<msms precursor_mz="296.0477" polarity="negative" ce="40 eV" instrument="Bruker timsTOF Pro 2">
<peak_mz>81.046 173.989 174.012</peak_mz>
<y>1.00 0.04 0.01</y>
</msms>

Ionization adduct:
[M-H]-
Formula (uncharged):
C12H13Cl2N5
Exercise: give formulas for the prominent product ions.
173.989 C7H6Cl2N-
Any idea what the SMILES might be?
Cc1cc(Cl)c(NCc2nnnn2C2CC2)cc1Cl
